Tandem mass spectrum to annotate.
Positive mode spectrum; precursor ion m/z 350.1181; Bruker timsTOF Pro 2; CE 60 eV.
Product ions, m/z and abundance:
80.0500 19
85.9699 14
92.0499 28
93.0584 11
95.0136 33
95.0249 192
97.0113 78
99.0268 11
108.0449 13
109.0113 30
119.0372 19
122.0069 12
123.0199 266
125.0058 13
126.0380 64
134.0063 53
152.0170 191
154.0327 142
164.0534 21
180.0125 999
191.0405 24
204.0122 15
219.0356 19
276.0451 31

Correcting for [M+H]+, the parent compound comes out at 350.1181 - 1.0073 = 349.1108 Da.
86 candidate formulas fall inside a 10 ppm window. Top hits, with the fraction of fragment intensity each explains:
C13H20FN3O5S +0.2 ppm, 75%
C15H17FN5O2P +1.2 ppm, 71%
C14H24NO5PS -1.3 ppm, 76%
C16H19N3O4S +3.4 ppm, 78%
Tie-break: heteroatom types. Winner C16H19N3O4S (+3.4 ppm, RDBE 9); runner-up C14H24NO5PS needs more element kinds.
Product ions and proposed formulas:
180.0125 C8H6NO2S+, loss of C8H14N2O2
154.0327 C7H8NOS+, loss of C9H12N2O3
152.0170 C7H6NOS+, loss of C9H14N2O3
123.0199 C5H3N2O2+, loss of C11H17NO2S
95.0249 C4H3N2O+, loss of C12H17NO3S
Name: methyl 4,5-dimethyl-2-(6-oxo-1-propyl-1,6-dihydropyridazine-3-amido)thiophene-3-carboxylate; Formula: C16H19N3O4S; SMILES: CCCn1nc(C(=O)Nc2sc(C)c(C)c2C(=O)OC)ccc1=O
